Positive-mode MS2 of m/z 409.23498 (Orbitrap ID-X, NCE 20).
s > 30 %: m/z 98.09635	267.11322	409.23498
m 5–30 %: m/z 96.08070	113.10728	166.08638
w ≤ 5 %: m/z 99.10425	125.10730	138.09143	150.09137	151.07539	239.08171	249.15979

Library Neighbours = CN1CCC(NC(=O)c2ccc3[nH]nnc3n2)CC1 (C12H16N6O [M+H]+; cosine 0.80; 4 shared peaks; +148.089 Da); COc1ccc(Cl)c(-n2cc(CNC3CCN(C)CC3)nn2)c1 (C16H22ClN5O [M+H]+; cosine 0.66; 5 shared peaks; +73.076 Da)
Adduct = [M+H]+
Candidate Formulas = C15H33F4N4O2P (-0.1 ppm), C22H28N6O2 (+0.8 ppm), C16H34Cl2N8 (-1.6 ppm), C19H34F6S (-2.1 ppm); 36 CHNOPSFCl formulas within 5 ppm
Formula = C22H28N6O2
Smiles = CCOc1cc(CNCC2CCNCC2)ccc1Oc1nnnn1-c1ccccc1
Name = N-{3-ethoxy-4-[(1-phenyl-1H-tetraazol-5-yl)oxy]benzyl}-N-(4-piperidinylmethyl)amine
